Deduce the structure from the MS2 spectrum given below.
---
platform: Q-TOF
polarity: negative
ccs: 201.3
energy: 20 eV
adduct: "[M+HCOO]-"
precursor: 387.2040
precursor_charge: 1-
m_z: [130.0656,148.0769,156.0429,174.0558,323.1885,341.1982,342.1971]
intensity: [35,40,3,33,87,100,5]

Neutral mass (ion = [M+HCOO]-): 387.2040 - 44.9982 = 342.2058 Da.
Mass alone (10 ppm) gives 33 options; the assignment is C19H26N4O2, error +0.6 ppm, RDBE 9.
Main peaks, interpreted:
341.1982 C19H25N4O2-, loss of formic acid from the adduct (CH2O2)
323.1885 C19H23N4O-, loss of CH4O3
174.0558 C10H8NO2-, loss of C10H19N3O2
148.0769 C9H10NO-, loss of C11H17N3O3
130.0656 C9H8N-, loss of C11H19N3O4
Parts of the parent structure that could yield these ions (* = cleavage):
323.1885 *C1Cc2ccccc2C1NC(=O)Nc1cnn(CC(C)C)c1CC
174.0558 *C(=O)NC1c2ccccc2CC1O
148.0769 *NC1c2ccccc2CC1O
130.0656 *NC1c2ccccc2CC1*
Structure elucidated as CCc1c(NC(=O)NC2c3ccccc3CC2O)cnn1CC(C)C; its formula is C19H26N4O2.
